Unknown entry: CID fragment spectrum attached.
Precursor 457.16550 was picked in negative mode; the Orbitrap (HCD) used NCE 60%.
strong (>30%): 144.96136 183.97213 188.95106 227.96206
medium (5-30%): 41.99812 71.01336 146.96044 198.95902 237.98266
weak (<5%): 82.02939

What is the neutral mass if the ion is [M-H]-? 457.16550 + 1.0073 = 458.1728 Da.
Against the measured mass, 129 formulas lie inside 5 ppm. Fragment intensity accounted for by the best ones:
C17H30F3N4O3PS -0.1 ppm, 89%
C15H27N10O3PS +0.4 ppm, 98%
C19H34ClF2N2O2PS -1.6 ppm, 84%
C22H32Cl2N2O4 -2.5 ppm, 98%
Tied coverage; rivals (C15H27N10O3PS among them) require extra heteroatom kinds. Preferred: C22H32Cl2N2O4, -2.5 ppm, RDBE 7.
Assign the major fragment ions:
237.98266 C11H6Cl2NO-, loss of C11H25NO3
227.96206 C9H4Cl2NO2-, loss of C13H27NO2
198.95902 C8H3Cl2NO-, loss of C14H28NO3
183.97213 C8H4Cl2N-, loss of C14H27NO4
144.96136 C6H3Cl2-, loss of C16H28N2O4
82.02939 C4H4NO-, loss of C18H27Cl2NO3
71.01336 C3H3O2-, loss of C19H28Cl2N2O2
41.99812 CNO-, loss of C21H31Cl2NO3; cyanate
Fragment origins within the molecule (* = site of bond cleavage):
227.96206 *C(=O)C(*)NC(=O)c1ccc(Cl)c(Cl)c1
198.95902 *C(*)NC(=O)c1ccc(Cl)c(Cl)c1
144.96136 *c1ccc(Cl)c(Cl)c1
71.01336 *CCC(=O)O
Pretty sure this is Lorglumide, C22H32Cl2N2O4, SMILES C(CC(=O)O)C(NC(=O)c1ccc(Cl)c(Cl)c1)C(=O)N(CCCCC)CCCCC.
What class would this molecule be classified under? Amino acids, peptides, and analogues
